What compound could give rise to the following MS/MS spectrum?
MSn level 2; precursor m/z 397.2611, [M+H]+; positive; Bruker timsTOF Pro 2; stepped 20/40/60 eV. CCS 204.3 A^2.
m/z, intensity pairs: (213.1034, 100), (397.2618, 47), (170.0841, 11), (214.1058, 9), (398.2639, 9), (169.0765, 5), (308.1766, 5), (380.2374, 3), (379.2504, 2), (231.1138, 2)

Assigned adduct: [M+H]+. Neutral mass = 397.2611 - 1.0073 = 396.2538 Da.
43 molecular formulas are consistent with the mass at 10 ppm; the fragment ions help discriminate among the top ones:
C14H34FN8O2P +3.0 ppm, 71%
C23H32N4O2 +3.3 ppm, 87%
C18H33ClN8 +5.4 ppm, 71%
C18H30F2N8 -5.9 ppm, 81%
C16H37FN6S2 +8.3 ppm, 73%
Discriminating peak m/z 379.2504: C23H32N4O2 explains as C23H31N4O+; C18H30F2N8 has no candidate.
Top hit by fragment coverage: C23H32N4O2 [+3.3 ppm, RDBE 10]
The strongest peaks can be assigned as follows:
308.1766 C19H22N3O+, loss of C4H11NO
213.1034 C13H13N2O+, loss of C10H20N2O
170.0841 C11H10N2+, loss of C12H23N2O2
169.0765 C11H9N2+, loss of C12H24N2O2
Structural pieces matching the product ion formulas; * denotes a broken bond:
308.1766 *C(*)C1CCCN(C(=O)c2cc(C)n(-c3cc(C)cc(C)c3)n2)C1
213.1034 *C(=O)c1cc(C)n(-c2cc(C)cc(C)c2)n1
The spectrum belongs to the C23H32N4O2 compound Cc1cc(C)cc(-n2nc(C(=O)N3CCCC(C4CC(N)CCO4)C3)cc2C)c1.
